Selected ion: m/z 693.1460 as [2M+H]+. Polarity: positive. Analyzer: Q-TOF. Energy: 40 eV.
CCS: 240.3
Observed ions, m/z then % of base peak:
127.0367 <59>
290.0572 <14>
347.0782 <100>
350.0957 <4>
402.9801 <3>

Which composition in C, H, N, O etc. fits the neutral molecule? C16H12F2N4OS.
